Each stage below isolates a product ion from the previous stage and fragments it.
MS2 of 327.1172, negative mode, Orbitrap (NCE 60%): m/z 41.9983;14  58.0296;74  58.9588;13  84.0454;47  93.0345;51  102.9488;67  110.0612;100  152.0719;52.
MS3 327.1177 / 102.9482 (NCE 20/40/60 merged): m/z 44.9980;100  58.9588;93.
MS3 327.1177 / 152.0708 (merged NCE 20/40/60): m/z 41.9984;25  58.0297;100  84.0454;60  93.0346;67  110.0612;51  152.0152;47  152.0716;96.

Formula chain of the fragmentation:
C18H19N2O2S-, minus C10H9NS gives C8H10NO2-
1. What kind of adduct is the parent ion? [M-H]-
2. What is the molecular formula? C18H20N2O2S
3. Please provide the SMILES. Cc1ccc(CNC(=O)CCSCc2c[nH]c3ccccc23)o1
4. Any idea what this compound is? 3-[(1H-indol-3-ylmethyl)sulfanyl]-N-[(5-methyl-2-furyl)methyl]propanamide
